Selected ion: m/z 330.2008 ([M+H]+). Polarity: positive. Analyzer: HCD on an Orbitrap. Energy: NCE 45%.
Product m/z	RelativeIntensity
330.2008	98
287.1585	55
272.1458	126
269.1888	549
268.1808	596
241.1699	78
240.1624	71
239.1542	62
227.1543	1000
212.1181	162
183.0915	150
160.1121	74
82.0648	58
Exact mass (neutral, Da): 329.1926. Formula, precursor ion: C19H28N3S+. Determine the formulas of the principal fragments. 269.1888 C17H23N3+, 268.1808 C17H22N3+, 227.1543 C15H19N2+, 212.1181 C13H14N3+, 183.0915 C12H11N2+. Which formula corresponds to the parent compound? C19H27N3S. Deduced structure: CCSC1=NC2(CCNCC2)N=C1c1ccc(C(C)(C)C)cc1.
